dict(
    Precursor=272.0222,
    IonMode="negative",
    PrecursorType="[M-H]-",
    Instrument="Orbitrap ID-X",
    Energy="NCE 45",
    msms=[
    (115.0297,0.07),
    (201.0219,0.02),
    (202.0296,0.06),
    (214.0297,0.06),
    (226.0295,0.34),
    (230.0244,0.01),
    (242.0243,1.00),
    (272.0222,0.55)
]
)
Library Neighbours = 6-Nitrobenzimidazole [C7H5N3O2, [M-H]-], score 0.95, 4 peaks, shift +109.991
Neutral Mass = 273.0305
Candidate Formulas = C8H8ClF4N3O (+1.0 ppm), C10H12Cl2F3N (-1.5 ppm), C13H8ClN3O2 (-3.8 ppm), C14H11NOS2 (+4.7 ppm); 20 CHNOPSFCl formulas within 5 ppm
Formula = C13H8ClN3O2
Rdbe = 11
Groups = nitro, benzene ring, imidazole, aryl chloride
Smiles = O=[N+]([O-])c1ccc2nc(-c3ccc(Cl)cc3)[nH]c2c1
